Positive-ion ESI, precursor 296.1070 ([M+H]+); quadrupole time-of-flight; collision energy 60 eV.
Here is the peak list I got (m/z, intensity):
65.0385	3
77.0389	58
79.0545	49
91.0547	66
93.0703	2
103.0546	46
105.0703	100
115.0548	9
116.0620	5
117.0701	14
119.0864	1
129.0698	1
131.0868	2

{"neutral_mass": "295.0991", "formula": "C13H17N3O3S", "smiles": "CCc1ccc(S(=O)(=O)Nc2nonc2C)cc1CC"}
